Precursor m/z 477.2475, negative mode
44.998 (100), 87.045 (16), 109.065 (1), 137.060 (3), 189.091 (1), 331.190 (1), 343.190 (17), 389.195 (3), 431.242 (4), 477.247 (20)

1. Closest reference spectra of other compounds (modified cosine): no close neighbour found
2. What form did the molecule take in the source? [M+HCOO]-
3. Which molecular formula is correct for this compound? C25H36O6
4. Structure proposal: CCCC(=O)OC1(C(=O)CO)CCC2C3CCC4=CC(=O)CCC4(C)C3C(O)CC21C
5. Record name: hydrocortisone butyrate
6. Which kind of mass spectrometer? Orbitrap ID-X, MSn scans merged into one pseudo-MS2
7. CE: stepped or merged NCE 15/20/40/60
